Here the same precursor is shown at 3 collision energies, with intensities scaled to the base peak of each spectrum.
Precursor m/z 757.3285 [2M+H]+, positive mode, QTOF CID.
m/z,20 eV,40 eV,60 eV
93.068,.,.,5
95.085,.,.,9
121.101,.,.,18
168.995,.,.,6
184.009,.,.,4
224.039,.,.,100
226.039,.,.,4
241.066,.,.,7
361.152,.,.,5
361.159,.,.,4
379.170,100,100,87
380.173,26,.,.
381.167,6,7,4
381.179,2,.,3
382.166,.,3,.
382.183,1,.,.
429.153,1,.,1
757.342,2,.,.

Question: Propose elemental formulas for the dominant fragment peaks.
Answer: 224.039 C10H10NO3S+, 121.101 C9H13+
Question: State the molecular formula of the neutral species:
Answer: C19H26N2O4S
Question: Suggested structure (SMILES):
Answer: C=CCNS(=O)(=O)c1cccc(C(=O)N2CCC(C3CCCO3)CC2)c1
